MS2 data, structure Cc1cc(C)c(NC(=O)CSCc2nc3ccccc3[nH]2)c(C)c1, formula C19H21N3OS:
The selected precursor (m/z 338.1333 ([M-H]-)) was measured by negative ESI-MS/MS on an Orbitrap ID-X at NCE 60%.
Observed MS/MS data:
strong (>30%): 161.0169
medium (5-30%): 72.9747 131.0607 134.0968 143.0606
weak (<5%): 71.9669 208.0790
